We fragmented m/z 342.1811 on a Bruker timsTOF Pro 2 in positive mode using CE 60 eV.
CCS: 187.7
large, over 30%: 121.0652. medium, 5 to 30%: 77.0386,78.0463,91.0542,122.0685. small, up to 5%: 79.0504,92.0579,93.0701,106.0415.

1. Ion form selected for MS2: [M+H]+
2. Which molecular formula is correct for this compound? C19H23N3O3
3. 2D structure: COc1ccc(CN(C)CC(=O)Nc2ccc(NC(C)=O)cc2)cc1
